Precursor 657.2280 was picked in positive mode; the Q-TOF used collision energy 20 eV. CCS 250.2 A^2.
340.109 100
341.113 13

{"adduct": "[2M+Na]+", "formula": "C16H19N3O2S", "fragments": "340.109 C16H19N3NaO2S+"}
